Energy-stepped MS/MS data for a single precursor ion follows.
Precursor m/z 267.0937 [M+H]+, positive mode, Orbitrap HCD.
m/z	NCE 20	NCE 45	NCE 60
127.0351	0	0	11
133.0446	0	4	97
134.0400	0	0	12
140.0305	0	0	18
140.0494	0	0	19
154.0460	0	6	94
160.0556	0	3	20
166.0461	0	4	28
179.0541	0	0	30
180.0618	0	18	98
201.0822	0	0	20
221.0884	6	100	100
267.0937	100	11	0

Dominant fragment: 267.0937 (C13H13F2N2O2+) at low energy, 221.0884 (C12H11F2N2+) at high energy.
Product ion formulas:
221.0884 C12H11F2N2+, 201.0822 C12H10FN2+
Anyone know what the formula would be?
C13H12F2N2O2
Give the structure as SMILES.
Cc1nn(-c2ccc(F)cc2F)c(C)c1CC(=O)O
